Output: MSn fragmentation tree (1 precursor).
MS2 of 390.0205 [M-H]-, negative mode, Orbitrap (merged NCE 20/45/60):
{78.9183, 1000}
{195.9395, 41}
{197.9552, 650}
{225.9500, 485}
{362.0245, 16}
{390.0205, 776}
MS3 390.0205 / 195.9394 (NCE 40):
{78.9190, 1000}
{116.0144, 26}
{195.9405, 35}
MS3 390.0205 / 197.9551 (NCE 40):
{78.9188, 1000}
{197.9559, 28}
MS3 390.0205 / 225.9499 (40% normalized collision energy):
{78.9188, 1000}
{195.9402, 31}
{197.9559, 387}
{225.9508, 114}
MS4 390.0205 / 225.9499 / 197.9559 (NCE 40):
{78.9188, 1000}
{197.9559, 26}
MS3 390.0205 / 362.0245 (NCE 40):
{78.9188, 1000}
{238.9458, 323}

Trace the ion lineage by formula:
C15H13BrN5O3-, minus C8H10N4O2 gives C7H3BrNO-
C15H13BrN5O3-, minus C8H8N4O2 gives C7H5BrNO-
C15H13BrN5O3-, minus C7H8N4O gives C8H5BrNO2-, minus CO gives C7H5BrNO-
C15H13BrN5O3-, minus CO gives C14H13BrN5O2-
Question: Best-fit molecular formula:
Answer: C15H14BrN5O3
Question: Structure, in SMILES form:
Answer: O=C1COc2cc(Br)cc(C(=O)NCc3nncn3C3CC3)c2N1
Question: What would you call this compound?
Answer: 7-bromo-N-[(4-cyclopropyl-4H-1,2,4-triazol-3-yl)methyl]-3-oxo-3,4-dihydro-2H-1,4-benzoxazine-5-carboxamide
